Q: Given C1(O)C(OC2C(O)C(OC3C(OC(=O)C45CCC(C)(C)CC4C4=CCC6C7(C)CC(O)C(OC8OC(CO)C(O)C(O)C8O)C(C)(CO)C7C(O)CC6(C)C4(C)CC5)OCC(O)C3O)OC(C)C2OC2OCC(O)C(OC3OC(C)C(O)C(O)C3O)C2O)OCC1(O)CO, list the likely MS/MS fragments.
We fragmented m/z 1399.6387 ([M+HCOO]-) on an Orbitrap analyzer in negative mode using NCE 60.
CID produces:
peak_mz intensity
131.0345 41
113.0243 74
87.0084 43
85.0292 100
73.0291 52
71.0136 77
